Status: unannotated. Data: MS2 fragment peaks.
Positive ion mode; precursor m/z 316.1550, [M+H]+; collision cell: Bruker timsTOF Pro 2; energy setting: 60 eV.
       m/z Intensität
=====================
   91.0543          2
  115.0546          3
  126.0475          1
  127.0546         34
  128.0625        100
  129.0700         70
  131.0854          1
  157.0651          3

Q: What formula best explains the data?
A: C18H21NO4
Q: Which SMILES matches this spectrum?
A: O=C(O)CC1(NC(=O)C2C3Cc4ccccc4C32)CCOCC1
